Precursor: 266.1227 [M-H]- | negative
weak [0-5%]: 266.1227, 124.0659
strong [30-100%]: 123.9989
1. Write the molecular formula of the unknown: C14H21NO2S
2. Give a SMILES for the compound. CCC(C)(C)NC(=O)C(C)Sc1ccc(O)cc1
3. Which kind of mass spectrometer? Bruker timsTOF Pro 2
4. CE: 20 eV
5. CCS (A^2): 163.6
